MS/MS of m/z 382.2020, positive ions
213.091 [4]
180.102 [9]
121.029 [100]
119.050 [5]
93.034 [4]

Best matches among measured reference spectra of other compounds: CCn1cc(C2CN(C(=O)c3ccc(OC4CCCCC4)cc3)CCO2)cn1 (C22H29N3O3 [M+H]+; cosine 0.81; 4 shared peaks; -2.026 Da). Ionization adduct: [M+H]+. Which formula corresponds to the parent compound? C23H27NO4. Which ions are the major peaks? 213.091 C14H13O2+, 180.102 C10H14NO2+, 121.029 C7H5O2+, 119.050 C8H7O+, 93.034 C6H5O+. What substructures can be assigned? amide, phenol, benzene ring, morpholine. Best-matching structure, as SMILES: O=C(c1ccc(OC2CCCCC2)cc1)N1CCOC(c2cccc(O)c2)C1. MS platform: Bruker timsTOF Pro 2. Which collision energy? 40 eV. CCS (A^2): 203.0.
